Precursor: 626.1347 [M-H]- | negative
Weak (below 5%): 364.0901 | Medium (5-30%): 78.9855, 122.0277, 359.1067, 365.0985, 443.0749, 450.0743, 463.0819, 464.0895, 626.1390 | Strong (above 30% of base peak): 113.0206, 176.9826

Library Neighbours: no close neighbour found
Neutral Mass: 627.1422
Formula: C29H27F2N5O5S2
Smiles: COc1ncc(-c2ccc3nccc(C#CCN4CCN(S(C)(=O)=O)CC4)c3c2)cc1NS(=O)(=O)c1ccc(F)cc1F
Instrument: Orbitrap ID-X
Collision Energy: NCE 45%
